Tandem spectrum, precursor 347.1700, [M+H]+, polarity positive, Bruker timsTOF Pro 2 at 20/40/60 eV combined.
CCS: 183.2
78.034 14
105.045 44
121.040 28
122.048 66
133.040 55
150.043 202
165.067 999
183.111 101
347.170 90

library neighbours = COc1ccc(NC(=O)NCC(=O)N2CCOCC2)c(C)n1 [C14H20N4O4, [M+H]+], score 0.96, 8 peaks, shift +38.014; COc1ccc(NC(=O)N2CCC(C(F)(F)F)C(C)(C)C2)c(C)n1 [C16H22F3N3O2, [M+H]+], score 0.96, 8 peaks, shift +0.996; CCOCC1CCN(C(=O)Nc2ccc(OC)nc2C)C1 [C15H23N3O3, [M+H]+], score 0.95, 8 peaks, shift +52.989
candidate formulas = C11H23N8O3P (-1.0 ppm), C15H21F3N4O2 (+3.1 ppm), C8H18F4N10O (+7.5 ppm); 55 CHNOPSFCl formulas within 10 ppm
formula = C15H21F3N4O2
precursor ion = C15H22F3N4O2+
smiles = N1(C(C)C(F)(F)F)CCN(C(=O)Nc2ccc(OC)nc2C)CC1
